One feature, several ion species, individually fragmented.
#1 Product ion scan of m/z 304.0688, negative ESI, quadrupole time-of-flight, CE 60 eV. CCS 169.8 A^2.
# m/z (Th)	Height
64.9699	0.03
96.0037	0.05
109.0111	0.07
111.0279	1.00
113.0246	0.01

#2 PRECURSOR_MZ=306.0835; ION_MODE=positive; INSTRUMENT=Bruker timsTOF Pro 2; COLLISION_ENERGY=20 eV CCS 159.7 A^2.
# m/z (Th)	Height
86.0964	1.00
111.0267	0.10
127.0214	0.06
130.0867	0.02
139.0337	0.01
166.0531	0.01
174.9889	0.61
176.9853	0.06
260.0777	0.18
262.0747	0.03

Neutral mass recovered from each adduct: 305.0761 from 304.0688 as [M-H]-; 305.0762 from 306.0835 as [M+H]+.
1. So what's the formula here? C12H19NO4S2
2. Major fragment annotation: from the [M+H]+ precursor, 260.0777 C11H18NO2S2+, 174.9889 C6H7O2S2+, 111.0267 C6H7S+, 86.0964 C5H12N+
3. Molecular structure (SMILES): Cc1cc(S(=O)(=O)N(CC(=O)O)CC(C)C)c(C)s1
